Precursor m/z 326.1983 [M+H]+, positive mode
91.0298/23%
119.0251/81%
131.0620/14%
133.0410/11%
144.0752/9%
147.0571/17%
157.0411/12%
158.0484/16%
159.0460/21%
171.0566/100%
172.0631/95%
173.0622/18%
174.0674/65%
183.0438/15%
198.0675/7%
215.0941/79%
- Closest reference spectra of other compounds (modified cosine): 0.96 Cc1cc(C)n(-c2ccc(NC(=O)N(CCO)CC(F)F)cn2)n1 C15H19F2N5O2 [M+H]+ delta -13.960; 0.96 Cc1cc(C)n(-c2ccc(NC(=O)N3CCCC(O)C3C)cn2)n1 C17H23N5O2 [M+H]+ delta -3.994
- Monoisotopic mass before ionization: 325.1903
- Candidate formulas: C18H23N5O (+2.3 ppm), C16H28N3O2P (-2.7 ppm), C14H28FNO6 (+2.9 ppm); 21 CHNOPSFCl formulas within 10 ppm
- What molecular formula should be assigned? C18H23N5O
- Top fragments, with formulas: 215.0941 C11H11N4O+; 171.0566 C10H7N2O+; 147.0571 C8H7N2O+; 119.0251 C6H3N2O+; 91.0298 C5H3N2+
- Detected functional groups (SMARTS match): urea; pyridine; piperidine; pyrrolidine; pyrazole
- What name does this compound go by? N-[6-(3,5-dimethyl-1H-pyrazol-1-yl)pyridin-3-yl]-6,6-dimethyl-3-azabicyclo[3.1.0]hexane-3-carboxamide
- Translate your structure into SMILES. Cc1cc(C)n(-c2ccc(NC(=O)N3CC4C(C3)C4(C)C)cn2)n1
- Instrument: Bruker timsTOF Pro 2
- Collision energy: 60 eV
- CCS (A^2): 188.0
